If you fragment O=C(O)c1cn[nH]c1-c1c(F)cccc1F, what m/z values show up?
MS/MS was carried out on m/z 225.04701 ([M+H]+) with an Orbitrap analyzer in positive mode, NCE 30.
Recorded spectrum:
127.03486 6
134.03954 18
140.03012 7
152.05003 11
154.04567 26
159.05479 3
161.05048 5
181.05661 100
207.03603 10
225.04652 47
